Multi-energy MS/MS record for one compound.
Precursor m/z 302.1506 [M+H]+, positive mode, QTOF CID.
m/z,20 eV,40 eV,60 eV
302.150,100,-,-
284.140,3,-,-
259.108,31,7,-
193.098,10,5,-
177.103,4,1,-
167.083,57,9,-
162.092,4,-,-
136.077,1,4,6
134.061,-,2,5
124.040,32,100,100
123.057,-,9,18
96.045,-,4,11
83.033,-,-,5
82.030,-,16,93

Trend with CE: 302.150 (C16H20N3O3+) dominant early, 124.040 (C6H6NO2+) dominant late.
Fragments	259.108 C14H15N2O3+; 167.083 C8H11N2O2+; 124.040 C6H6NO2+; 123.057 C6H7N2O+; 96.045 C5H6NO+; 82.030 C4H4NO+
Formula	C16H19N3O3
Smiles	Cc1nc(C(=O)N2CCN(c3cccc(O)c3)CC2)c(C)o1
